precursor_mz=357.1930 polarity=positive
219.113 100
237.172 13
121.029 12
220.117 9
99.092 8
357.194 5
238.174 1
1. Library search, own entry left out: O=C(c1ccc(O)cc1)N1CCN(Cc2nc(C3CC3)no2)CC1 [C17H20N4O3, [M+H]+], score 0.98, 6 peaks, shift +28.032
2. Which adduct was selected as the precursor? [M+H]+
3. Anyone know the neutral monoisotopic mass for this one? 356.1848
4. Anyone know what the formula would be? C19H24N4O3
5. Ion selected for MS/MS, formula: C19H25N4O3+
6. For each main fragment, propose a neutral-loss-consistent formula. 237.172 C12H21N4O+; 219.113 C12H15N2O2+; 121.029 C7H5O2+; 99.092 C5H11N2+
7. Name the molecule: 4-{4-[(3-cyclopentyl-1,2,4-oxadiazol-5-yl)methyl]piperazine-1-carbonyl}phenol
8. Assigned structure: O=C(c1ccc(O)cc1)N1CCN(Cc2nc(C3CCCC3)no2)CC1
9. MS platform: Bruker timsTOF Pro 2
10. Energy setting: 20 eV
11. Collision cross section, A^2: 194.9
